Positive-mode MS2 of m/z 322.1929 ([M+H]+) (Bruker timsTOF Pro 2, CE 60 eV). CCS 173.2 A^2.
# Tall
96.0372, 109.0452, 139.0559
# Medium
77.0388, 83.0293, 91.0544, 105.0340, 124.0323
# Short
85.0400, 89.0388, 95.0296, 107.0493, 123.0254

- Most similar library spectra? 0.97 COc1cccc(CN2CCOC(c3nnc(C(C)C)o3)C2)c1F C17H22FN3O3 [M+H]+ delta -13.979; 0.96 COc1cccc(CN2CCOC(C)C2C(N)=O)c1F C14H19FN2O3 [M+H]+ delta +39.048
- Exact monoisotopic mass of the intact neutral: 321.1853
- Assigned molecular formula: C17H24FN3O2
- Best-matching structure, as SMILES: COc1cccc(CN2CCC3C(C2)NC(=O)N3C(C)C)c1F
